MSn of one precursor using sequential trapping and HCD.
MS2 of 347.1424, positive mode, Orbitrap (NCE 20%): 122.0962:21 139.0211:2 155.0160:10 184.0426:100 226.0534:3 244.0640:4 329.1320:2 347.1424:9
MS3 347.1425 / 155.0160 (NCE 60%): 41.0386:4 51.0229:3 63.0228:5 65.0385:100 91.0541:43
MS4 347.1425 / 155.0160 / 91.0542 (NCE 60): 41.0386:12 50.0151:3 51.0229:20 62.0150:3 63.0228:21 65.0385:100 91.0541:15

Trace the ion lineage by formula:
C18H23N2O3S+, minus C11H16N2O gives C7H7O2S+, minus O2S gives C7H7+
1. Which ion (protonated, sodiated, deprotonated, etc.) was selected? [M+H]+
2. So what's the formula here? C18H22N2O3S
3. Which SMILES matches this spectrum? Cc1ccc(S(=O)(=O)NCCC(=O)Nc2c(C)cccc2C)cc1
